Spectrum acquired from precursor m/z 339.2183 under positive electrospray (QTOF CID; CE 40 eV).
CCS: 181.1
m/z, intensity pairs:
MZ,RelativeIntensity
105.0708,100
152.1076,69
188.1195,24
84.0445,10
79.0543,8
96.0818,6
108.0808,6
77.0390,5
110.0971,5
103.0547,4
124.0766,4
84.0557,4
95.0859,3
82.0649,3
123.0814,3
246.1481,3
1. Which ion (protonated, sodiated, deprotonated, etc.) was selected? [M+H]+
2. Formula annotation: C20H26N4O
3. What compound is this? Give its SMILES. O=C(Nc1ccnn1CCc1ccccc1)C1CC1C1CCNCC1
